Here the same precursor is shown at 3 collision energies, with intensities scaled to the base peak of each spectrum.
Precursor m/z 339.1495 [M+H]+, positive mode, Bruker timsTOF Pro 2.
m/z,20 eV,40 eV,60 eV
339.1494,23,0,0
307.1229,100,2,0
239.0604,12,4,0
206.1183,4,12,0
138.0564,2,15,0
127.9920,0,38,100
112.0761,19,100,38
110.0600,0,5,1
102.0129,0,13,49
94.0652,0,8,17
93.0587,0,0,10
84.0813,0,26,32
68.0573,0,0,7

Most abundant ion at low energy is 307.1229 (C14H19N4O2S+); at high energy it is 127.9920 (C3H2N3OS+).
FRAGMENTS	307.1229 C14H19N4O2S+; 239.0604 C9H11N4O2S+; 206.1183 C12H16NO2+; 138.0564 C7H8NO2+; 127.9920 C3H2N3OS+; 112.0761 C6H10NO+; 102.0129 C2H4N3S+; 94.0652 C6H8N+
FORMULA	C15H22N4O3S
SMILES	COC1(CC(=O)N2CCC(C(=O)Nc3nncs3)CC2)CCC1
